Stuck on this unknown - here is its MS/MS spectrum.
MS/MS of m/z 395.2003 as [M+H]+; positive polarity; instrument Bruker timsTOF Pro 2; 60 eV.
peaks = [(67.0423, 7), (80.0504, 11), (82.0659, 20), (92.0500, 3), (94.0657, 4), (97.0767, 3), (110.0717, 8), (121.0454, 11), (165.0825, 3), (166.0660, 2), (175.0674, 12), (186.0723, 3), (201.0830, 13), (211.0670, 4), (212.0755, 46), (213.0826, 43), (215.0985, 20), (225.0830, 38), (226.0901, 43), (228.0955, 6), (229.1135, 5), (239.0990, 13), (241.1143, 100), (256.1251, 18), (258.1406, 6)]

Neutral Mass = 394.1917
Formula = C21H23FN6O
Name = 1-{4-[4-(4-fluorophenyl)pyrimidin-2-yl]piperidin-1-yl}-4-(1H-1,2,3-triazol-4-yl)butan-1-one
Smiles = O=C(CCCc1c[nH]nn1)N1CCC(c2nccc(-c3ccc(F)cc3)n2)CC1
